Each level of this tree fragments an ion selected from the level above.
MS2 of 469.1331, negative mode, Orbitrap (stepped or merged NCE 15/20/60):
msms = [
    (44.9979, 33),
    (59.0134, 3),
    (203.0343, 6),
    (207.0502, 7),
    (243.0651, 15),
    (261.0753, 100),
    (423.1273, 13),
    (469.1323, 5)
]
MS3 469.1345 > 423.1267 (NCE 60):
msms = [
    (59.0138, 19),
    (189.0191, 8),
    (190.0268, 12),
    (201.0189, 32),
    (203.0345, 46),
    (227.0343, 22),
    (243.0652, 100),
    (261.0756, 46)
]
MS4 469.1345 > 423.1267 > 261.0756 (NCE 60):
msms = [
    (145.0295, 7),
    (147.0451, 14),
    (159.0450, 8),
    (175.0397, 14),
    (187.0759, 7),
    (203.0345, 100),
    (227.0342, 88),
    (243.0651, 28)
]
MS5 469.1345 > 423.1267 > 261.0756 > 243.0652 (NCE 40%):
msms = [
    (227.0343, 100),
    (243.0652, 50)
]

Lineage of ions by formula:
C21H25O12- -(CH2O2)-> C20H23O10- -(C6H10O5)-> C14H13O5- -(H2O)-> C14H11O4-
adduct: [M+HCOO]-
formula: C20H24O10
class: Coumarins and derivatives / Coumarin glycosides
smiles: CC(C)(O)C1Cc2cc3ccc(=O)oc3c(OC3OC(CO)C(O)C(O)C3O)c2O1
name: Rutarin
